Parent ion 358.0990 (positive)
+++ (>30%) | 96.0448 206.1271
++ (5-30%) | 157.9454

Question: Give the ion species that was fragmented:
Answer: [M+NH4]+
Question: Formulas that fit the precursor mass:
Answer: C15H17ClN2O3S (+1.0 ppm), C12H15ClF6O2 (-3.8 ppm), C21H12N2OS (-5.5 ppm); 116 CHNOPSFCl formulas within 10 ppm
Question: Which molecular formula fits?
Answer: C15H17ClN2O3S
Question: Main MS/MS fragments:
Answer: 96.0448 C5H6NO+
Question: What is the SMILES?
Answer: C1CC(c2ccc(Cl)cc2)N(S(=O)(=O)Cc2nocc2C)C1
Question: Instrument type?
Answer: Bruker timsTOF Pro 2
Question: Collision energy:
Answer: 20/40/60 eV combined
Question: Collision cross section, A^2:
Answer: 251.5
